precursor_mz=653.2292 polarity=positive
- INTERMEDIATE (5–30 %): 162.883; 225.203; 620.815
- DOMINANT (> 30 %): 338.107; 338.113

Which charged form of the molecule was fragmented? [2M+Na]+
Neutral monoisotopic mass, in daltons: 315.1195
Assigned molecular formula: C14H16F3N3O2
Instrument: Bruker timsTOF Pro 2
Collision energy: 60 eV
Collision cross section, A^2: 236.6
